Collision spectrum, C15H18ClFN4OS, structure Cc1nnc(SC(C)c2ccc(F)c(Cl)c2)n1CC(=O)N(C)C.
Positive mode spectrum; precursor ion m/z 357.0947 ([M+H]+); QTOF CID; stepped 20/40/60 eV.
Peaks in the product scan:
Strong (> 30 %): 156.0231 [C5H6N3OS+] | Medium (5–30 %): 99.0014 [C3H3N2S+] 128.0281 [C4H6N3S+] 201.0810 [C7H13N4OS+] | Weak (≤ 5 %): 101.0389 [C8H5+] 102.0459 121.0452 [C8H6F+] 159.0190 357.0944 [C15H19ClFN4OS+]
